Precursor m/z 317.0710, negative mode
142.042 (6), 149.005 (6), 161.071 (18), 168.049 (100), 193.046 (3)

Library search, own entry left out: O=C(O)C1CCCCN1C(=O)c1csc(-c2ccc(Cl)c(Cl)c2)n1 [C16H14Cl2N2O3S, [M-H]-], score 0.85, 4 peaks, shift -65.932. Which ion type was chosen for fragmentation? [M-H]-. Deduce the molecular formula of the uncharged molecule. C14H14N4O3S. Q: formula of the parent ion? C14H13N4O3S-. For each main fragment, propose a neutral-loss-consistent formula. 193.046 C9H9N2OS-. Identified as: (2R)-1-[2-(pyrimidin-2-yl)-1,3-thiazole-4-carbonyl]piperidine-2-carboxylic acid. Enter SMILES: O=C(O)C1CCCCN1C(=O)c1csc(-c2ncccn2)n1. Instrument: Bruker timsTOF Pro 2. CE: 60 eV. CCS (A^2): 181.0.
